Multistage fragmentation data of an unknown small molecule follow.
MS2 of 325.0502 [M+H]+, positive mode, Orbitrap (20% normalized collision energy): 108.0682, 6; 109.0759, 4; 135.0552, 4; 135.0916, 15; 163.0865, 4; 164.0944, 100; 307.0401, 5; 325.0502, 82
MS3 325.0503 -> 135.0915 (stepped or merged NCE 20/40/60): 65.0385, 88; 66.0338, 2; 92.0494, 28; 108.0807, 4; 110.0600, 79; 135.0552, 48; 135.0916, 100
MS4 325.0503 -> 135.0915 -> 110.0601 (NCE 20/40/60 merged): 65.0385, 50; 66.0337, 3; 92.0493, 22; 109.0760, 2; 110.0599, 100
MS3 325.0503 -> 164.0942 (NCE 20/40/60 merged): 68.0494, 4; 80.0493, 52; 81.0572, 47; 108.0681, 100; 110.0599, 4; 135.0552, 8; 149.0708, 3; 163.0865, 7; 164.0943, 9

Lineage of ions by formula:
C15H15Cl2N2O2+ -(C7H4Cl2O2)-> C8H11N2+
C15H15Cl2N2O2+ -(C6H3Cl2O)-> C9H12N2O+
Question: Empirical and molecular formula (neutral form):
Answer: C15H14Cl2N2O2
Question: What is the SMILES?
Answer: Cc1ccnc(NC(=O)C(C)Oc2ccc(Cl)cc2Cl)c1
Question: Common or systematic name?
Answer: 2-(2,4-dichlorophenoxy)-N-(4-methylpyridin-2-yl)propanamide
